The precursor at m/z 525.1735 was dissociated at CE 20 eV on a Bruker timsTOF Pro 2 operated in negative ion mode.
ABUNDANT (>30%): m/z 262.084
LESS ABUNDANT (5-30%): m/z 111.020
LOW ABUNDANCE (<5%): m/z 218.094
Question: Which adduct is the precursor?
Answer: [2M-H]-
Question: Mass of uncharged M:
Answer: 263.0906
Question: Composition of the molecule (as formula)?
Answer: C12H13N3O4
Question: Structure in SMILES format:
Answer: Cc1coc(C(=O)NCCn2cnc(C(=O)O)c2)c1
Question: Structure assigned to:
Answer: 1-{2-[(4-methylfuran-2-yl)formamido]ethyl}-1H-imidazole-4-carboxylic acid
